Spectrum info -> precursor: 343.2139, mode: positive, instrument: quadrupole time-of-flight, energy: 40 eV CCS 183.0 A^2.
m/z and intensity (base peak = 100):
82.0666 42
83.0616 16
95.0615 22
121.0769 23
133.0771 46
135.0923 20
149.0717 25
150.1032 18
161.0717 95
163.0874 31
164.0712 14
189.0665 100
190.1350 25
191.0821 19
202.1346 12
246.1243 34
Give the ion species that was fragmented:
[M+H]+
Anyone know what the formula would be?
C19H26N4O2
Best-matching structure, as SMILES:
C1=C(C)CCN(C(=O)C2CCC(=O)N(C3CC3)C2c2nccn2C)C1
